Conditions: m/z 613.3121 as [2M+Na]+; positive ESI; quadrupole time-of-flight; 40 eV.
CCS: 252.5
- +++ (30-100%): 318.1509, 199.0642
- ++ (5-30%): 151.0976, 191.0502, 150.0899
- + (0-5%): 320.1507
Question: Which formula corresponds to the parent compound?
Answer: C16H25NO2S
Question: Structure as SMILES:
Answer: Cc1ccc(C)c(CS(=O)C(C)C(=O)NC(C)(C)C)c1
